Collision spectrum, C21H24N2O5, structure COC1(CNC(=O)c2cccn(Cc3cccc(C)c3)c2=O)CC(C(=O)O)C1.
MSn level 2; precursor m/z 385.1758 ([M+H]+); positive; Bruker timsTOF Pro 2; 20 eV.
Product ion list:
**Big peaks** 226.0870 / 353.1495 / 385.1765
**Mid-size peaks** 105.0705
**Small peaks** 244.0979 / 367.1657
